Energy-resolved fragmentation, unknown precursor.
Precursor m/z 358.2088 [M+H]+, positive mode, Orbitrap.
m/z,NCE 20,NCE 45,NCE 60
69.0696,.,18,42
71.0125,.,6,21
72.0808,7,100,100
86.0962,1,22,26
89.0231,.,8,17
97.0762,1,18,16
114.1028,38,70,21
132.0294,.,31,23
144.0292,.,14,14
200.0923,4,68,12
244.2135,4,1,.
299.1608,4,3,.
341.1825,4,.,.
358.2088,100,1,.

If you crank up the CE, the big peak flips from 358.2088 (C15H28N5O5+) to 72.0808 (C4H10N+).
{"fragments": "200.0923 C9H14NO4+; 144.0292 C5H6NO4+; 132.0294 C4H6NO4+; 114.1028 C5H12N3+; 97.0762 C5H9N2+; 89.0231 C3H5O3+; 86.0962 C5H12N+; 72.0808 C4H10N+", "formula": "C15H27N5O5", "smiles": "CC(C)CC(NC(=O)C1OC1C(=O)O)C(=O)NCCCCN=C(N)N", "name": "(2S,3S)-3-[[(2S)-1-(4-carbamimidamidobutylamino)-4-methyl-1-oxopentan-2-yl]carbamoyl]oxirane-2-carboxylic acid"}
